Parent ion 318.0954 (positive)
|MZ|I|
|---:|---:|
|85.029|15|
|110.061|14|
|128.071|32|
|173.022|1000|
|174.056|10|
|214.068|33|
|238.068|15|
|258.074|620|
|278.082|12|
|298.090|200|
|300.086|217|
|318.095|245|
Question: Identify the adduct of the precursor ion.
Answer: [M+H]+
Question: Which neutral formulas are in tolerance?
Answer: C14H14F3NO4 (+2.0 ppm), C16H15NO6 (-5.7 ppm), C9H12F5N5O2 (-9.4 ppm); 61 CHNOPSFCl formulas within 10 ppm
Question: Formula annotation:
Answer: C14H14F3NO4
Question: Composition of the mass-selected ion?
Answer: C14H15F3NO4+
Question: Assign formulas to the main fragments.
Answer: 300.086 C14H13F3NO3+, 298.090 C14H14F2NO4+, 258.074 C12H11F3NO2+, 173.022 C8H4F3O+, 128.071 C6H10NO2+
Question: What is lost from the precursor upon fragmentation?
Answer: H2O (water) to 300.086; FH (hydrogen fluoride) to 298.090; C2H4O2 (acetic acid) to 258.074
Question: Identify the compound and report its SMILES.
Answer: O=C(O)CC1CN(C(=O)c2ccccc2C(F)(F)F)CCO1
Question: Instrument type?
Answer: Bruker timsTOF Pro 2
Question: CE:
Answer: 20 eV
Question: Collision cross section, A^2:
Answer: 158.9
